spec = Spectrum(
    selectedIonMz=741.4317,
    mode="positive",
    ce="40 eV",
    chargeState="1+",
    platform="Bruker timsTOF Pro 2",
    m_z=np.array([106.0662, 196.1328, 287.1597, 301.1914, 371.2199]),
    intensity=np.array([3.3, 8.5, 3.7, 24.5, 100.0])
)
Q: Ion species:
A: [2M+H]+
Q: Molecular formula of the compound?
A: C19H26N6O2
Q: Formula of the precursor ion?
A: C38H53N12O4+
Q: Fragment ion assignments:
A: 371.2199 C19H27N6O2+, 301.1914 C18H25N2O2+, 196.1328 C11H18NO2+
Q: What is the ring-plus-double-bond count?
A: 10
Q: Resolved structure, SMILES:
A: CC(C)(C)C(=O)N1CCC(C(=O)Nc2ccc(Cc3nnn[nH]3)cc2)CC1
